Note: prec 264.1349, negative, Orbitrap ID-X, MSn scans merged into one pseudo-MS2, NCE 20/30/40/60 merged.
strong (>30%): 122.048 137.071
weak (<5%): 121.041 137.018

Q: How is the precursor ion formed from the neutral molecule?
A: [M-H]-
Q: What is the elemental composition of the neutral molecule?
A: C13H19N3O3
Q: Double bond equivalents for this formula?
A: 6
Q: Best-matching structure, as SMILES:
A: COc1ccc(NC(=O)NCC2CCCO2)c(C)n1
